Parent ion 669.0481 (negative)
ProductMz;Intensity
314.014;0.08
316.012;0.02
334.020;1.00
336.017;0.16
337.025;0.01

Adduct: [2M-H]-
Neutral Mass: 335.0273
Formula: C15H8ClF2N3O2
Instrument: Bruker timsTOF Pro 2
Collision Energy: 20 eV
Ccs: 227.0
